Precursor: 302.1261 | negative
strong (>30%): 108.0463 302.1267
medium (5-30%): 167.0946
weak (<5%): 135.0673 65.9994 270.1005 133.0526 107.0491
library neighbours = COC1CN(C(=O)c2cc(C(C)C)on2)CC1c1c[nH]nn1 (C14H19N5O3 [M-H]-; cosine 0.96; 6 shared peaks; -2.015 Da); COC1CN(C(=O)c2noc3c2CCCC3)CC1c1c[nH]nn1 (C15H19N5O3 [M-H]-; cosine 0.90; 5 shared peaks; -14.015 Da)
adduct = [M-H]-
candidate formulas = C14H17N5O3 (+0.8 ppm), C8H23Cl2N7O (-2.4 ppm), C9H18ClN9O (+3.6 ppm), C13H21NO7 (+5.2 ppm); 29 CHNOPSFCl formulas within 10 ppm
formula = C14H17N5O3
groups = amide, methoxy, pyrrolidine
smiles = COC1CN(C(=O)c2cc(C3CC3)on2)CC1c1c[nH]nn1
name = 4-[(3S,4S)-1-(5-cyclopropyl-1,2-oxazole-3-carbonyl)-4-methoxypyrrolidin-3-yl]-1H-1,2,3-triazole
instrument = Bruker timsTOF Pro 2
collision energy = 20/40/60 eV combined
ccs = 170.7
